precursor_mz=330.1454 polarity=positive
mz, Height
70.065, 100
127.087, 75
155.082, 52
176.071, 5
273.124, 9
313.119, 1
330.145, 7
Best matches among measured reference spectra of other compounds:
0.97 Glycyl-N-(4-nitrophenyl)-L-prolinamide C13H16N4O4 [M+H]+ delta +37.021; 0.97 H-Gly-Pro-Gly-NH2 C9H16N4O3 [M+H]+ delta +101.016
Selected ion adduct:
[M+H]+
Which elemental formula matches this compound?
C17H19N3O4
What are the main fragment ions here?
155.082 C7H11N2O2+; 127.087 C6H11N2O+; 70.065 C4H8N+
Any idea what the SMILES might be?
Cc1cc(=O)oc2cc(NC(=O)C3CCCN3C(=O)CN)ccc12
MS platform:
Orbitrap ID-X, MSn scans merged into one pseudo-MS2
Which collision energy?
merged NCE 15/20/40/60
